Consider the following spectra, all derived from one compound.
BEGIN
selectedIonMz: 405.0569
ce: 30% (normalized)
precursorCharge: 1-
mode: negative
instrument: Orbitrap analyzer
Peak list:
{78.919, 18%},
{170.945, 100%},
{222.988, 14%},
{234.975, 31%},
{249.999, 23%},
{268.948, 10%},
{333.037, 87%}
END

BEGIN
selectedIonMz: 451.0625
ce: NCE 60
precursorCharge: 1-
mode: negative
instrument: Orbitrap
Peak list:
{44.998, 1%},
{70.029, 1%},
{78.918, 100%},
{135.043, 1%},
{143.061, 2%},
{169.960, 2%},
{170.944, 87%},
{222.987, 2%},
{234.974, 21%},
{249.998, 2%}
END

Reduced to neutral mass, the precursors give 406.0642 from 405.0569 as [M-H]-; 406.0643 from 451.0625 as [M+HCOO]-.
What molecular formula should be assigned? C17H19BrN4O3. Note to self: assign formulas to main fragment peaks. from the [M-H]- precursor, 333.037 C14H14BrN4O-, 249.999 C10H9BrN3-, 170.945 C6H4BrO-, 78.919 Br-. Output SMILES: CC(Oc1ccc(Br)cc1)C(=O)Nc1cnn(CC(=O)NC2CC2)c1.
